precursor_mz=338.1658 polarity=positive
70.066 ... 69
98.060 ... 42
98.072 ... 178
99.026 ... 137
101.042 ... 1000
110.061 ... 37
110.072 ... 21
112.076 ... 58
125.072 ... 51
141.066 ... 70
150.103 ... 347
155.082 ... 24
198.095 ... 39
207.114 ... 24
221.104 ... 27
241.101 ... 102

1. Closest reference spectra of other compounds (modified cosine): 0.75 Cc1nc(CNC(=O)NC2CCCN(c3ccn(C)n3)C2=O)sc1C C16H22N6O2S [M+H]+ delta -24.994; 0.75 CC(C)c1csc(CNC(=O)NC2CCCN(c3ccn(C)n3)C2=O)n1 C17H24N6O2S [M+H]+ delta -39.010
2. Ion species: [M+H]+
3. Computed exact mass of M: 337.1572
4. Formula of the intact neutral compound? C15H23N5O2S
5. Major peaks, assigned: 241.101 C11H17N2O2S+; 150.103 C8H12N3+; 101.042 C5H9S+; 99.026 C5H7S+; 98.072 C4H8N3+
6. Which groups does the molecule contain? lactam; urea; thioether; pyrazole
7. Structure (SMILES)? c1(N2CCCC(NC(=O)NCC3CCSC3)C2=O)ccn(C)n1
8. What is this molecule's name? 1-[1-(1-methyl-1H-pyrazol-3-yl)-2-oxopiperidin-3-yl]-3-[(thiolan-3-yl)methyl]urea
9. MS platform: Bruker timsTOF Pro 2
10. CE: 40 eV
